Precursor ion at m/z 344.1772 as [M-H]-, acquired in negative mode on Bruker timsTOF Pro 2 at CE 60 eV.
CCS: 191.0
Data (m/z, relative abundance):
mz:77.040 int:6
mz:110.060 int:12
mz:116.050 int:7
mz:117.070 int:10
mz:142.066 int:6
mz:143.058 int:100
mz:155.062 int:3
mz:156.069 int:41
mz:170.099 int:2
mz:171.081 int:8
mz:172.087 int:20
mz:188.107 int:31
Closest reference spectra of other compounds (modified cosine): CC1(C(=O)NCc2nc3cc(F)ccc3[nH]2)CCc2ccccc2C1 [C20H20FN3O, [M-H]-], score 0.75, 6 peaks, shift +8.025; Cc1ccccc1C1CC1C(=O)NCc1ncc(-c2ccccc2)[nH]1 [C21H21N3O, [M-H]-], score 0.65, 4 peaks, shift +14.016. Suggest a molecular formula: C22H23N3O. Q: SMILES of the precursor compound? O=C(NCc1ncc(-c2ccccc2)[nH]1)C1CCCC1c1ccccc1. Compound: 2-phenyl-N-[(5-phenyl-1H-imidazol-2-yl)methyl]cyclopentane-1-carboxamide.
